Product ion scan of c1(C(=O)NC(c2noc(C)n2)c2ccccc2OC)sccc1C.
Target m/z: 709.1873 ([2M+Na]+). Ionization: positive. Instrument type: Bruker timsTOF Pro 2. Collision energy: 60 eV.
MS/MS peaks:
strong [over 30%]: [125.0058 [C6H5OS+]]
medium [5 to 30%]: [260.0744 [C14H14NO2S+] / 282.0560 [C14H13NNaO2S+]]
Ion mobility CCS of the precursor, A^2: 262.4
